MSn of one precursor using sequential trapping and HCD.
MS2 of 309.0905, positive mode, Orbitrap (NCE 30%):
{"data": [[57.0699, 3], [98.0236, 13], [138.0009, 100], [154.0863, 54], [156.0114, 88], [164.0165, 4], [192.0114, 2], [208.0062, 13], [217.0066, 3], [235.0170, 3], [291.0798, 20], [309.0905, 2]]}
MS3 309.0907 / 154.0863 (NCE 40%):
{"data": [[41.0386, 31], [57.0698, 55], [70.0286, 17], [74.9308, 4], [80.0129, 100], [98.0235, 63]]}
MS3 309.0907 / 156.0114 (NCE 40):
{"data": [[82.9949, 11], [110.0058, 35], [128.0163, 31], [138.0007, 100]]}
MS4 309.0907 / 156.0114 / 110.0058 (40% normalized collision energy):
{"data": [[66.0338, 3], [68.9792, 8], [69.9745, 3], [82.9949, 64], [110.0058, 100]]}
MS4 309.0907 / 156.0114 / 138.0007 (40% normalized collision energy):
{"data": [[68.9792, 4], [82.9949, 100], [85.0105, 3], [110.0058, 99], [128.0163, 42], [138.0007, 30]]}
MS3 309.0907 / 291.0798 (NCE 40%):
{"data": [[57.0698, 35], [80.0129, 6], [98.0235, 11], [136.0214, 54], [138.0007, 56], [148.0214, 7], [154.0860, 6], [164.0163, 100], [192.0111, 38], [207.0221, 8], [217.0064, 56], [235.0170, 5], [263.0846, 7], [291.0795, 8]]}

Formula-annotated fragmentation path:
C14H17N2O4S+, minus C6H5NO2S gives C8H12NO2+
C14H17N2O4S+, minus C8H11NO2 gives C6H6NO2S+, minus CH2O2 gives C5H4NS+
C14H17N2O4S+, minus C8H11NO2 gives C6H6NO2S+, minus H2O gives C6H4NOS+
C14H17N2O4S+, minus H2O gives C14H15N2O3S+
1. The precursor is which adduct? [M+H]+
2. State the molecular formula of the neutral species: C14H16N2O4S
3. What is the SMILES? CCCCN1C(=O)CC(Sc2ncccc2C(=O)O)C1=O
